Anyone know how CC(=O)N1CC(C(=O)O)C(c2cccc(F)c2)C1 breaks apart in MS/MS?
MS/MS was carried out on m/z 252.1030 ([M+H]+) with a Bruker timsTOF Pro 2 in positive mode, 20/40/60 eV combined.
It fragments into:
Large (>30%) at m/z 252.103 [C13H15FNO3+],234.093 [C13H13FNO2+],210.093 [C11H13FNO2+],192.083 [C11H11FNO+],163.056 [C10H8FO+],147.061 [C10H8F+].
Medium (5-30%) at m/z 145.045 [C10H6F+],135.060 [C9H8F+].
Collision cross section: 158.8
